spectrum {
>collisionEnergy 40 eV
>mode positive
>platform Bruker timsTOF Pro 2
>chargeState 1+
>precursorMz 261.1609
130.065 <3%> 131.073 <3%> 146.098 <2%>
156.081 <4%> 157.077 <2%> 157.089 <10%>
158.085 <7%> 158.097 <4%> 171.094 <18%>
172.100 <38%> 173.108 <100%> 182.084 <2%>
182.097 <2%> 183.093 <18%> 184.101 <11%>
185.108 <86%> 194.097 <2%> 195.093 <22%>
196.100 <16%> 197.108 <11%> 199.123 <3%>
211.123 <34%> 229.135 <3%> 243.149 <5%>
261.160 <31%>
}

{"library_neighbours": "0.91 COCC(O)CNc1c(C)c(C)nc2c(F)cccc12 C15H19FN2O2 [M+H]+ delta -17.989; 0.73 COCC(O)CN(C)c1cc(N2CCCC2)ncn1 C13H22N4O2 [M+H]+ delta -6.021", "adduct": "[M+H]+", "formula": "C15H20N2O2", "precursor_ion": "C15H21N2O2+", "smiles": "COCC(O)CNc1c(C)c(C)nc2ccccc12"}
